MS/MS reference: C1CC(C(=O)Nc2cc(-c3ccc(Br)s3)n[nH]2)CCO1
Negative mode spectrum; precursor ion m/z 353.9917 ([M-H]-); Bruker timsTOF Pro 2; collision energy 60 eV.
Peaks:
BEGIN PEAKS
78.918 = 1.000
90.032 = 0.105
93.975 = 0.096
120.003 = 0.040
162.012 = 0.203
END PEAKS
Ion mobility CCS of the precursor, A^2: 198.7
